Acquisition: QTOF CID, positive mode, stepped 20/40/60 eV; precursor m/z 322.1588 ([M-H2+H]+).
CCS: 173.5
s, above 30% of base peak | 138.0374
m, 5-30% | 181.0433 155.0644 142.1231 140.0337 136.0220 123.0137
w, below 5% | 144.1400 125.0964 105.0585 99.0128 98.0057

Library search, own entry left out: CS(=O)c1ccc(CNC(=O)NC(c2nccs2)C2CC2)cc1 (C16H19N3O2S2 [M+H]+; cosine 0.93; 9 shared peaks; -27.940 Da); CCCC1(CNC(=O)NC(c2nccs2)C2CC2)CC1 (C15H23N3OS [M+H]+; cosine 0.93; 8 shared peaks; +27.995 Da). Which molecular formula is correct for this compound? C16H25N3O2S. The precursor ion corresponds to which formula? C16H24N3O2S+. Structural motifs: urea, thiazole. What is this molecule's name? 1-[cyclopropyl(1,3-thiazol-2-yl)methyl]-3-{[2-(propan-2-yl)oxolan-3-yl]methyl}urea. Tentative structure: CC(C)C1OCCC1CNC(=O)NC(c1nccs1)C1CC1.
